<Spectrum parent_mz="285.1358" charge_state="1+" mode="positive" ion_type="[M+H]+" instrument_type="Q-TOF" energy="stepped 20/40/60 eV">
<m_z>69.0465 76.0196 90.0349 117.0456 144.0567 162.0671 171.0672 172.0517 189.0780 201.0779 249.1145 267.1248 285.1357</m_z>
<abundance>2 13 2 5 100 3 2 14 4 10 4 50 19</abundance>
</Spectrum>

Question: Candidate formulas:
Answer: C9H22Cl2N6 (+0.8 ppm), C11H24O6S (-2.9 ppm), C15H16N4O2 (+4.2 ppm), C15H24OS2 (+5.9 ppm); 28 CHNOPSFCl formulas within 10 ppm
Question: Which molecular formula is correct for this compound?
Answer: C15H16N4O2
Question: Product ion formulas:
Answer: 267.1248 C15H15N4O+; 201.0779 C10H9N4O+; 172.0517 C9H6N3O+; 144.0567 C8H6N3+; 76.0196 C5H2N+
Question: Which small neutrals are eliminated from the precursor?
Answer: H2O (water) to 267.1248
Question: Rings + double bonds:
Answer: 10
Question: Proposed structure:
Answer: O=C(c1cc(-n2cccn2)ccn1)N1CC(O)C2(CC2)C1
Question: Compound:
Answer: 5-[4-(1H-pyrazol-1-yl)pyridine-2-carbonyl]-5-azaspiro[2.4]heptan-7-ol
